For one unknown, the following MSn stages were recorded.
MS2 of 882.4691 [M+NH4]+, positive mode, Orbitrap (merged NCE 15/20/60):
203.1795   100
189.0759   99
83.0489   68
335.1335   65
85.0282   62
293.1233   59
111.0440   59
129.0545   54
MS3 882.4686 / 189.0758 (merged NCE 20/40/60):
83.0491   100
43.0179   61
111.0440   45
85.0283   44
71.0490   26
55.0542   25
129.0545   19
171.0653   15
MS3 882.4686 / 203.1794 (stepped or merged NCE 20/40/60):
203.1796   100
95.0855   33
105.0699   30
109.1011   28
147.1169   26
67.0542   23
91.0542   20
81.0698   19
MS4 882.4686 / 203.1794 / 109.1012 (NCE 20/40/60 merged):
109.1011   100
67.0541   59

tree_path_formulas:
C41H72NO19+, minus C33H59NO14 gives C8H13O5+
C41H72NO19+, minus C26H49NO19 gives C15H23+, minus C7H10 gives C8H13+
Question: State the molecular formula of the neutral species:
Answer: C41H68O19
Question: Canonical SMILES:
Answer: C=CC(C)(O)CCC=C(C)CCC=C(C)COC1OC(C)C(OC2OC(C)C(OC3OC(C)C(OC4OC(C)C(OC(C)=O)C(O)C4O)C(O)C3O)C(O)C2O)C(O)C1O
